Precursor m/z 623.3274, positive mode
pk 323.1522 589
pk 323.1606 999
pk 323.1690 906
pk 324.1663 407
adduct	[2M+Na]+
formula	C15H20N6O
instrument	Bruker timsTOF Pro 2
collision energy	60 eV
ccs	253.7
